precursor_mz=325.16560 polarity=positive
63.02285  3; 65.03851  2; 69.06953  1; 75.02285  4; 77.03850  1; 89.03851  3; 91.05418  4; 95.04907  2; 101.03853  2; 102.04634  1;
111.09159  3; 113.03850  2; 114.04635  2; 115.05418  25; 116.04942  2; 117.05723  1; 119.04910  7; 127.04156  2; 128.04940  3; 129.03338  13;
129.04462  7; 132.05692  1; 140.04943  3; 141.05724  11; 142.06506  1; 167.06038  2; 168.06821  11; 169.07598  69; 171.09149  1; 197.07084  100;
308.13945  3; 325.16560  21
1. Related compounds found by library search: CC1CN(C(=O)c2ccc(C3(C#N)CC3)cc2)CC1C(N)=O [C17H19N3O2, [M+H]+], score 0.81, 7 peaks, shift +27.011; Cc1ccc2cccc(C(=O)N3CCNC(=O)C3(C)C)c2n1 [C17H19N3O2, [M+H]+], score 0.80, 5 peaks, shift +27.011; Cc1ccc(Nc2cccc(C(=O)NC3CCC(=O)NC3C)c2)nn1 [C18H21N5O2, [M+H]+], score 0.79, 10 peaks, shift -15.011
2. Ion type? [M+H]+
3. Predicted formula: C18H20N4O2
4. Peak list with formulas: 197.07084 C12H9N2O+, 169.07598 C11H9N2+, 129.03338 C9H5O+
5. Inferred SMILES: Cc1ccc(-c2ccc(C(=O)NC3CCC(C(N)=O)C3)cc2)nn1
6. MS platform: Orbitrap ID-X, MSn scans merged into one pseudo-MS2
7. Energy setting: merged NCE 15/20/30/40/60
